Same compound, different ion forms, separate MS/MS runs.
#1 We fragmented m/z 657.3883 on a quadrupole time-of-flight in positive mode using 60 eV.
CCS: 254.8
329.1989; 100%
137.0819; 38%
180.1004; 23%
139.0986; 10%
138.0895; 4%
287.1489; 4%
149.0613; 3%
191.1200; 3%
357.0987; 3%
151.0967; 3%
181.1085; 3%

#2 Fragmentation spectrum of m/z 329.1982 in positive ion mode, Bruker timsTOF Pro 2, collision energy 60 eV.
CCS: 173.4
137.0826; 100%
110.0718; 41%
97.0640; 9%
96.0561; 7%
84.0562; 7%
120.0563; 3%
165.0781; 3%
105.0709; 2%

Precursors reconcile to 328.1905 from 657.3883 as [2M+H]+, 328.1909 from 329.1982 as [M+H]+.
- Elemental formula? C18H24N4O2
- Fragment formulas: from the [2M+H]+ precursor, 329.1989 C18H25N4O2+, 287.1489 C15H19N4O2+, 149.0613 C9H9O2+, 139.0986 C6H11N4+, 137.0819 C6H9N4+
- Annotation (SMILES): c1(C)nnc2n1CCN(C(=O)COc1cc(C(C)C)ccc1C)C2
- Compound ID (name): 2-[2-methyl-5-(propan-2-yl)phenoxy]-1-{3-methyl-5H,6H,7H,8H-[1,2,4]triazolo[4,3-a]pyrazin-7-yl}ethan-1-one
